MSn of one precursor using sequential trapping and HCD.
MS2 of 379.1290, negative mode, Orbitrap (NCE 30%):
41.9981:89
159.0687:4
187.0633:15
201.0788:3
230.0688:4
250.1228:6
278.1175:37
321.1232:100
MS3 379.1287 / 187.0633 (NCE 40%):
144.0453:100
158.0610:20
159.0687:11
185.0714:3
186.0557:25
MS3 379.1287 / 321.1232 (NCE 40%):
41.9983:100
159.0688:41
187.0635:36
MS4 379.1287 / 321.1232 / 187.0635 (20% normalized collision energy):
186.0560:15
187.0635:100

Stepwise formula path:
C21H19N2O5-, minus C10H10NO3 gives C11H9NO2-
C21H19N2O5-, minus C2H2O2 gives C19H17N2O3-, minus C8H8NO gives C11H9NO2-
adduct	[M-H]-
formula	C21H20N2O5
class	Phenoxyacetic acid derivatives
smiles	CCc1c(C(=O)C(N)=O)c2c(OCC(=O)O)cccc2n1Cc1ccccc1
name	Varespladib
